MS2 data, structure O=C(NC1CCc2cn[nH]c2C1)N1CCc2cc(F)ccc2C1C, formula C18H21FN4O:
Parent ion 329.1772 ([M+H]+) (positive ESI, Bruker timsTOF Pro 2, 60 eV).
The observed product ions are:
BEGIN PEAKS
[121.077,999]
[109.045,598]
[94.066,292]
[149.077,228]
[77.039,140]
[103.055,132]
[134.053,112]
[129.070,69]
[81.046,67]
[123.061,66]
[80.050,60]
[147.061,56]
[128.063,51]
[137.077,45]
[81.058,45]
END PEAKS
